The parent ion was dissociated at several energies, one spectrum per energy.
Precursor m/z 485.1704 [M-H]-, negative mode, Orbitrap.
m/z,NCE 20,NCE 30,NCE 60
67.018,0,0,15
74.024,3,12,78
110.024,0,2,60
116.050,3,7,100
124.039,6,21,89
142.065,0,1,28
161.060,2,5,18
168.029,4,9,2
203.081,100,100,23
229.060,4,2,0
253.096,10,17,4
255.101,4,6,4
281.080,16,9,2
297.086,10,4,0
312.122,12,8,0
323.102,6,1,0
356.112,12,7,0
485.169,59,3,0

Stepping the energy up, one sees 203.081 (C11H11N2O2-) lose its lead to 116.050 (C8H6N-).
Question: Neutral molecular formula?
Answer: C28H26N2O6
Question: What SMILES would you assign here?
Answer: Cc1oc2cc3oc(=O)c(CCC(=O)NC(Cc4c[nH]c5ccccc45)C(=O)O)c(C)c3cc2c1C
Question: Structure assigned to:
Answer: EiM07-28450
